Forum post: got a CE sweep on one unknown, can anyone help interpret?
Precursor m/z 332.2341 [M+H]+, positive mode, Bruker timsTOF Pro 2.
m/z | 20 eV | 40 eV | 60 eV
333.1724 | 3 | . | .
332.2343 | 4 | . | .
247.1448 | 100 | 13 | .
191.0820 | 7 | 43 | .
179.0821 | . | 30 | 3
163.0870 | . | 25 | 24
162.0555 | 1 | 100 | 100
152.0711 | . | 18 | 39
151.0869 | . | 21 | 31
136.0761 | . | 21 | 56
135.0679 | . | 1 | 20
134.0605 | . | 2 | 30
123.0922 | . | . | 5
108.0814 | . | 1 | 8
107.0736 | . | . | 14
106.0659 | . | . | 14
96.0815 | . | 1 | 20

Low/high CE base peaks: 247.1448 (C14H19N2O2+) / 162.0555 (C9H8NO2+).
FRAGMENTS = 247.1448 C14H19N2O2+, 191.0820 C10H11N2O2+, 179.0821 C9H11N2O2+, 163.0870 C9H11N2O+, 162.0555 C9H8NO2+, 151.0869 C8H11N2O+, 136.0761 C8H10NO+, 135.0679 C8H9NO+
FORMULA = C19H29N3O2
NAME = 2-[1,4-dimethyl-3-(2-methylpyrrolidine-1-carbonyl)-1H-pyrrol-2-yl]-1-(2-methylpyrrolidin-1-yl)ethan-1-one
SMILES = Cc1cn(C)c(CC(=O)N2CCCC2C)c1C(=O)N1CCCC1C
